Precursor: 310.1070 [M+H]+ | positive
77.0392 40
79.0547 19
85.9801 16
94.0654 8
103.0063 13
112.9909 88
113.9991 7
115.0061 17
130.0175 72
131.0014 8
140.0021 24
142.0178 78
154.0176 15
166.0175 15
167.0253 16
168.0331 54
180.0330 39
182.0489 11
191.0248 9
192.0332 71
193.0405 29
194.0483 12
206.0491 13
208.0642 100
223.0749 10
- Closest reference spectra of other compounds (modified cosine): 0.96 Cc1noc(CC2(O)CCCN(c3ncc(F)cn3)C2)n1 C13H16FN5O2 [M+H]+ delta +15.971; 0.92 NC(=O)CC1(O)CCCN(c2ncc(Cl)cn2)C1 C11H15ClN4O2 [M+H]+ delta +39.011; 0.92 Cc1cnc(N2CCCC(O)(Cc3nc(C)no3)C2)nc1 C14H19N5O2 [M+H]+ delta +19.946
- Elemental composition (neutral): C13H16ClN5O2
- Which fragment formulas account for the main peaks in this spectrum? 208.0642 C10H11ClN3+, 192.0332 C9H7ClN3+, 142.0178 C5H5ClN3+, 130.0175 C4H5ClN3+, 112.9909 C4H2ClN2+
- Proposed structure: Cc1noc(CC2(O)CCCN(c3ncc(Cl)cn3)C2)n1
- Instrument: Bruker timsTOF Pro 2
- CE: 60 eV
- CCS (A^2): 165.7
